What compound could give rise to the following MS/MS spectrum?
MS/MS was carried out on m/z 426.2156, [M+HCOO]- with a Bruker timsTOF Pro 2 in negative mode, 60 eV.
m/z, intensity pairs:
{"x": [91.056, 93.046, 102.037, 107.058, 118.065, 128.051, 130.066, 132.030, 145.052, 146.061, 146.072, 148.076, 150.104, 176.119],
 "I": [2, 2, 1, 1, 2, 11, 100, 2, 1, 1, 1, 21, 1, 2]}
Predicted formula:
C21H27N5O2
Molecular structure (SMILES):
CN1CCN(c2ncccc2CNC(=O)NC2c3ccccc3CC2O)CC1
